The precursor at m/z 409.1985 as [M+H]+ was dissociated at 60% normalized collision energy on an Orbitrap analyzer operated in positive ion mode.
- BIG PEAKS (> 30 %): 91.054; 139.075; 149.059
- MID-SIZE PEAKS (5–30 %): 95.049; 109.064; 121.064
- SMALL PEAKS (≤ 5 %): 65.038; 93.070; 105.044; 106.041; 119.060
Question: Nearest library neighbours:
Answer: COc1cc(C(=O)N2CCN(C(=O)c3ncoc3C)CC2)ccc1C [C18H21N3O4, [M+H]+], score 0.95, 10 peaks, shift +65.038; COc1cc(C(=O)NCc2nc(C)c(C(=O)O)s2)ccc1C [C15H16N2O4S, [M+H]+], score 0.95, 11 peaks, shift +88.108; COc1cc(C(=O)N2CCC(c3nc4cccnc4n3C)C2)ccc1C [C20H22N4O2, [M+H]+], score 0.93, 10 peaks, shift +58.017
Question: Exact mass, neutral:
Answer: 408.1910
Question: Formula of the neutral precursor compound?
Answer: C21H24N6O3
Question: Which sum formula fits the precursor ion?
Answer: C21H25N6O3+
Question: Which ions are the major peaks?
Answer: 149.059 C9H9O2+; 121.064 C8H9O+; 109.064 C7H9O+; 93.070 C7H9+; 91.054 C7H7+
Question: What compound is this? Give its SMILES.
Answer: COc1cc(C(=O)N2CCN(C(=O)c3nc4nc(C)cc(C)n4n3)CC2)ccc1C
Question: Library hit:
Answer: 1-{5,7-dimethyl-[1,2,4]triazolo[1,5-a]pyrimidine-2-carbonyl}-4-(3-methoxy-4-methylbenzoyl)piperazine
